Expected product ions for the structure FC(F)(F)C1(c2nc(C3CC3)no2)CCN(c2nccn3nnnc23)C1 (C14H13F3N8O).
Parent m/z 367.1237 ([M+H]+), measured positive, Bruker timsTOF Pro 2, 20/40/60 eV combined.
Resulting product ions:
m/z	367.125	339.119	257.065	237.059	229.071	219.075	210.048	209.064	199.069	189.058	169.051	162.047	137.022	135.067	135.036	134.059	121.052	109.027	94.041	89.020
Abund	0.174	0.084	0.178	0.105	1.000	0.119	0.101	0.244	0.056	0.986	0.111	0.061	0.225	0.074	0.067	0.102	0.259	0.077	0.121	0.078
Collision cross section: 178.7
